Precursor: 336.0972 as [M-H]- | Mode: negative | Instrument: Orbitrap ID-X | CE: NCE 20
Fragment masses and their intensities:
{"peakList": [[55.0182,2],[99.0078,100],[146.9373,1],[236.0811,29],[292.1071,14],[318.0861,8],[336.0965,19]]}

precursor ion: C18H14N3O4-
fragments: 318.0861 C18H12N3O3-; 292.1071 C17H14N3O2-; 236.0811 C14H10N3O-; 99.0078 C4H3O3-
formula: C18H15N3O4
groups: carboxylic acid, amide, benzene ring, pyrazole
smiles: O=C(O)CCC(=O)Nc1ccc2c(cnn2C(=O)c2ccccc2)c1
name: 4-[(1-benzoyl-1H-indazol-5-yl)amino]-4-oxobutanoic acid
